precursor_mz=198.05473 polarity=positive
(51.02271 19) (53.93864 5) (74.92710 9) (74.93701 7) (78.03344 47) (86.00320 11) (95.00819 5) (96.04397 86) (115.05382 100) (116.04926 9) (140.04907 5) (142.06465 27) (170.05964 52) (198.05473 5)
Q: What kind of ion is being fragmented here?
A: [M+H-H2O]+
Q: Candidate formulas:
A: C10H11F2NS (0.0 ppm), C12H9NO3 (-1.0 ppm), C5H15ClN3O2P (-4.8 ppm); 5 CHNOPSFCl formulas within 5 ppm
Q: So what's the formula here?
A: C12H9NO3
Q: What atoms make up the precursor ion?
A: C12H8NO2+
Q: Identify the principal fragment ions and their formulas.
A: 170.05964 C11H8NO+, 142.06465 C10H8N+, 140.04907 C10H6N+, 96.04397 C5H6NO+, 78.03344 C5H4N+
Q: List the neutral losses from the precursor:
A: CO (carbon monoxide) to 170.05964
Q: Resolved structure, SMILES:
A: O=C(O)c1ccccc1Oc1ccccn1
Q: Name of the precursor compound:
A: 2-(pyridin-2-yloxy)benzoic acid
Q: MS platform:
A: Orbitrap ID-X
Q: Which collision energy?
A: NCE 60%
